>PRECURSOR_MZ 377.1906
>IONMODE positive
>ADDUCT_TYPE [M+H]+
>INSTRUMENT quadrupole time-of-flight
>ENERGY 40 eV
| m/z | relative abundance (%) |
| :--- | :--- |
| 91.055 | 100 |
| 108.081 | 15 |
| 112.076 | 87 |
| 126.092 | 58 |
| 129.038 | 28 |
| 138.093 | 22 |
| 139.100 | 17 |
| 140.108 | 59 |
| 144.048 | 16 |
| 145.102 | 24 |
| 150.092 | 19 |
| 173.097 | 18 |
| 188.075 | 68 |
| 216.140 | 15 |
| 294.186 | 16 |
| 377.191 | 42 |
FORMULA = C20H28N2O3S
SMILES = N=S1(=O)CCC2(CC1)CN(C(=O)CC1CC(c3ccccc3)C1)CCO2
